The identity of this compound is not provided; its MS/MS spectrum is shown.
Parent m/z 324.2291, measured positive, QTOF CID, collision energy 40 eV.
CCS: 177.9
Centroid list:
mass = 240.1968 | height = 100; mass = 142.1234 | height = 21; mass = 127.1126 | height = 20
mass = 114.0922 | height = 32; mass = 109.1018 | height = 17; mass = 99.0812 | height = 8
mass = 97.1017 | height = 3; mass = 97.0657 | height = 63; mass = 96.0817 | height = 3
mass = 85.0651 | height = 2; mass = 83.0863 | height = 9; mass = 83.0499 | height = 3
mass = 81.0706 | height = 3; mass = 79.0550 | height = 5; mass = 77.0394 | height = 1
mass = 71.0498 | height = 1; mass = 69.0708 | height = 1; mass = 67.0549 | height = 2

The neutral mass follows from [M+H]+ as 324.2291 - 1.0073 = 323.2218 Da.
Of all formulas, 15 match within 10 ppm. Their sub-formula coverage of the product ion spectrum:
C10H29N9OS +0.8 ppm, 98%
C17H29N3O3 +2.9 ppm, 100%
C11H30N7O2P +6.1 ppm, 98%
C10H26FN9O2 +7.7 ppm, 98%
Tied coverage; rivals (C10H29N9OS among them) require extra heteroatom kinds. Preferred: C17H29N3O3, +2.9 ppm, RDBE 5.
Explaining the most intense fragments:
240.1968 C14H26NO2+, loss of C3H4N2O
142.1234 C8H16NO+, loss of C9H14N2O2
127.1126 C8H15O+, loss of C9H15N3O2
114.0922 C6H12NO+, loss of C11H18N2O2
109.1018 C8H13+, loss of C9H17N3O3
99.0812 C6H11O+, loss of C11H19N3O2
97.0657 C6H9O+, loss of C11H21N3O2
83.0863 C6H11+, loss of C11H19N3O3
79.0550 C6H7+, loss of C11H23N3O3
Annotation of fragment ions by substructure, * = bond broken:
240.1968 *C(NC(C)CC1CCOCC1)C1CCOCC1
142.1234 *NC(C)CC1CCOCC1
127.1126 *C(C)CC1CCOCC1
114.0922 *NC(*)C1CCOCC1
Compound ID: [(3-methyl-1,2,4-oxadiazol-5-yl)(oxan-4-yl)methyl][1-(oxan-4-yl)propan-2-yl]amine; molecular formula C17H29N3O3; SMILES Cc1noc(C(NC(C)CC2CCOCC2)C2CCOCC2)n1
Chiral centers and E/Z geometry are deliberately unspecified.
